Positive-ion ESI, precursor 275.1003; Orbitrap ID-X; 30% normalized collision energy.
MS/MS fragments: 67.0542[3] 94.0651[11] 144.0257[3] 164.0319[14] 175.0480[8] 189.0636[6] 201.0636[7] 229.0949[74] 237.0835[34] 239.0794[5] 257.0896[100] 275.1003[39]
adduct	[M+H]+
formula	C12H13F3N2O2
smiles	O=C(O)C1CCCN(c2ncccc2C(F)(F)F)C1
